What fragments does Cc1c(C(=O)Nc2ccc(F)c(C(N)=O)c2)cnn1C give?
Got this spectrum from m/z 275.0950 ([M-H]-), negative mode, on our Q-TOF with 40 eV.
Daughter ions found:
{"mz": [95.0615,153.0471,136.0205,136.0182,144.0455,90.0349,232.0864,153.0665,162.0352], "intensity": [100,22,13,11,5,4,3,3,3], "annotation": ["C5H7N2-","C7H6FN2O-","C7H3FNO-","","","C6H4N-","","",""]}
CCS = 166.6
